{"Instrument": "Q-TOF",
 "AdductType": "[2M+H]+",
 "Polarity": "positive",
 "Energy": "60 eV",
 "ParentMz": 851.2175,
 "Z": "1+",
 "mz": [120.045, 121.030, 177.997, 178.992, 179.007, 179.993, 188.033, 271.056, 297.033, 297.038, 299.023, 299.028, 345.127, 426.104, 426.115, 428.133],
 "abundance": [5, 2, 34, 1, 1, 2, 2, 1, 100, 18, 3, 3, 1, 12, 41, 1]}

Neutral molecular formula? C21H19N3O5S
Structure, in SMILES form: N1(C(=O)c2ccc(NC(=O)c3ncoc3-c3cccs3)cc2)CCC(C(=O)O)CC1
